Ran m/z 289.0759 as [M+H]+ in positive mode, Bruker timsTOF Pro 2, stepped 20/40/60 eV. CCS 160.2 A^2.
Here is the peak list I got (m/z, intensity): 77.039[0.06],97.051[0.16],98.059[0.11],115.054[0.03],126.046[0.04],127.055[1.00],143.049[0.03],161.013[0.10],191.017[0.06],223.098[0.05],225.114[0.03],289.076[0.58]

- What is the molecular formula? C13H12N4O2S
- Structure, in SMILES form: Cn1ncnc1NS(=O)(=O)c1cccc2ccccc12
